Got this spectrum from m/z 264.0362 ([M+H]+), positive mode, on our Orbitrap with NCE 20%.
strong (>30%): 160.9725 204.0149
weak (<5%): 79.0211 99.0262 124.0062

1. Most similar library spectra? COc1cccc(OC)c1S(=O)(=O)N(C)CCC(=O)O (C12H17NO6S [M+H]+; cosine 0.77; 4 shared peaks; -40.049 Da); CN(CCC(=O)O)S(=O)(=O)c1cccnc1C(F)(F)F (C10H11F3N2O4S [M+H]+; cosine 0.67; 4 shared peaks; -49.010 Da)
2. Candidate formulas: C9H13NO4S2 (+1.2 ppm), C5H9F3N3O4P (+2.5 ppm), C8H9NO9 (+4.5 ppm); 18 CHNOPSFCl formulas within 5 ppm
3. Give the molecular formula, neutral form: C9H13NO4S2
4. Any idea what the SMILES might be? Cc1ccc(S(=O)(=O)N(C)CCC(=O)O)s1
